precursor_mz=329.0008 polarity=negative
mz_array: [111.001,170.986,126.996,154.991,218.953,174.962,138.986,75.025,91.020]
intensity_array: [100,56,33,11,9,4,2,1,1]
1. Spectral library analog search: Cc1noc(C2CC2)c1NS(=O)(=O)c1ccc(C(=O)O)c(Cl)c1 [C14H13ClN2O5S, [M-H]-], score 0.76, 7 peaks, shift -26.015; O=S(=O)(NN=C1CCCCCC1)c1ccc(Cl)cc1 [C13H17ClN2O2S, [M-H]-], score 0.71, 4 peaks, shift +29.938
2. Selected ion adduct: [M-H]-
3. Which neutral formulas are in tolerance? C12H11ClN2O5S (+1.1 ppm), C11H13Cl2FO6 (+2.3 ppm), C18H3F5O (-7.1 ppm); 114 CHNOPSFCl formulas within 10 ppm
4. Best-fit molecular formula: C12H11ClN2O5S
5. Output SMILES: CCc1oncc1NS(=O)(=O)c1ccc(C(=O)O)c(Cl)c1
6. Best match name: 2-chloro-4-[(5-ethyl-1,2-oxazol-4-yl)sulfamoyl]benzoic acid
7. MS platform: Bruker timsTOF Pro 2
8. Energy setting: 40 eV
9. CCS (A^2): 166.6
